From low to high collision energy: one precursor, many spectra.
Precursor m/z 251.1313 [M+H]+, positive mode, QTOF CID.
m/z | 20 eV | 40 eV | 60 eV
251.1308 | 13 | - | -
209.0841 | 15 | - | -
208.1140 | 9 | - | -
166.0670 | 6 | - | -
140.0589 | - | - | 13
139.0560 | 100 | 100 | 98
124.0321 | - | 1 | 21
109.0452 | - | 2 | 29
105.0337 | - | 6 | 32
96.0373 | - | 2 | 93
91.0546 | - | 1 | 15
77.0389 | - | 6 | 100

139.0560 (C8H8FO+) dominates at low energy and 77.0389 (C6H5+) at high energy.
What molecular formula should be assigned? C12H15FN4O
Canonical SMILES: c1cc(Cc2nnnn2CCC)cc(F)c1OC
What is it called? 5-[(3-fluoro-4-methoxyphenyl)methyl]-1-propyl-1H-1,2,3,4-tetrazole
